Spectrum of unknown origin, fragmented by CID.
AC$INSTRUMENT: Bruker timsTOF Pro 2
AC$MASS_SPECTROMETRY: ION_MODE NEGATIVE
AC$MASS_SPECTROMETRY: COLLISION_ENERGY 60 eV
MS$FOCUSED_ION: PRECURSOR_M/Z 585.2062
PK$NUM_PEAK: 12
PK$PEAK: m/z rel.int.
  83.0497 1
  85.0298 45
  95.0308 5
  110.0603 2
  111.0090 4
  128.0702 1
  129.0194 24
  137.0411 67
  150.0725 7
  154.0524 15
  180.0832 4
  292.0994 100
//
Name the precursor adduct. [2M-H]-. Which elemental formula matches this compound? C15H16FNO4. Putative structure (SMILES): O=C(O)C1CC1C(=O)N1CCOC(c2cccc(F)c2)C1. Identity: 2-[2-(3-fluorophenyl)morpholine-4-carbonyl]cyclopropane-1-carboxylic acid.
